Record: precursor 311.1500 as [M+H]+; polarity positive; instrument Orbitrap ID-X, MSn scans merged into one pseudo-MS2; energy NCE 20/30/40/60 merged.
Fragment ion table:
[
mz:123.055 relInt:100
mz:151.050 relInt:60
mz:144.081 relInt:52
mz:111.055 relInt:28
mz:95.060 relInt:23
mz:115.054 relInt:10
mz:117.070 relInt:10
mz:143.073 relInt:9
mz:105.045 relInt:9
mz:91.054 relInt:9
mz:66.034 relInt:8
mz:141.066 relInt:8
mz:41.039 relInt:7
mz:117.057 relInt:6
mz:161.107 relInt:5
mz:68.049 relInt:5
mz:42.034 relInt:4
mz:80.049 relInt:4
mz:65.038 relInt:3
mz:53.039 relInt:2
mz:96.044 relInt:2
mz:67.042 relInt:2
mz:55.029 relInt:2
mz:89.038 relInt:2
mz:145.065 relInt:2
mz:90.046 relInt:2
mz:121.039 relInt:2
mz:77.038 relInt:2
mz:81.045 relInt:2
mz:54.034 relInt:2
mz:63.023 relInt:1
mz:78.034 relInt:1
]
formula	C17H18N4O2
smiles	Cc1ccc(=O)n(CC(=O)NCCc2c[nH]c3ccccc23)n1
